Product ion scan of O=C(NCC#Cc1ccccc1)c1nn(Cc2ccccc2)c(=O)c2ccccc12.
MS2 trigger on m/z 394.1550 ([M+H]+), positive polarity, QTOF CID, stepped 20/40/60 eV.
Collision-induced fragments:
mz | 90.034 | 91.054 | 115.055 | 117.045 | 130.030 | 133.065 | 145.040 | 173.035 | 202.062 | 203.072 | 205.102 | 235.086 | 262.098 | 263.083 | 292.108 | 394.155
rel_int | 0.033 | 1.000 | 0.209 | 0.031 | 0.110 | 0.142 | 0.131 | 0.158 | 0.173 | 0.036 | 0.045 | 0.020 | 0.074 | 0.204 | 0.114 | 0.333
assignment | - | C7H7+ | C9H7+ | C7H5N2+ | C8H4NO+ | - | C8H5N2O+ | C9H5N2O2+ | C10H8N3O2+ | - | - | C15H11N2O+ | C16H12N3O+ | C16H11N2O2+ | C17H14N3O2+ | C25H20N3O2+
